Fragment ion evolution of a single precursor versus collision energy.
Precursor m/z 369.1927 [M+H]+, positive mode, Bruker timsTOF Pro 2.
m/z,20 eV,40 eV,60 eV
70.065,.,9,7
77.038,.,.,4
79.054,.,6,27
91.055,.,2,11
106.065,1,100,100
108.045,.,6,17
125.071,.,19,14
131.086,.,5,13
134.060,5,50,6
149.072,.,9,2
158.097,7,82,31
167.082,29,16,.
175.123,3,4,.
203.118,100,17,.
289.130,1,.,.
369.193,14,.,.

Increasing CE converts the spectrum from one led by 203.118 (C12H15N2O+) to one led by 106.065 (C7H8N+).
fragments: 203.118 C12H15N2O+, 167.082 C8H11N2O2+, 158.097 C11H12N+, 134.060 C8H8NO+, 131.086 C10H11+, 125.071 C6H9N2O+, 108.045 C6H6NO+, 106.065 C7H8N+
formula: C20H24N4O3
smiles: CC(=O)NCc1cc(OC2CCN(C(C(N)=O)c3ccccc3)C2)ccn1
